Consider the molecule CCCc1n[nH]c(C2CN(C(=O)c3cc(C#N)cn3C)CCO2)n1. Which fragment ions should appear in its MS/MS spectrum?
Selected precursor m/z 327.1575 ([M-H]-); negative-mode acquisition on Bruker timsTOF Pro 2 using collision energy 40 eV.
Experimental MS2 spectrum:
tall (>30%):
105.0458 [C6H5N2-]
medium (5-30%):
103.0309 [C6H3N2-], 124.0886 [C6H10N3-], 152.0825 [C7H10N3O-], 149.0357, 91.0302 [C5H3N2-]
short (<5%):
150.0679 [C7H8N3O-], 177.0774 [C8H9N4O-]
CCS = 179.0
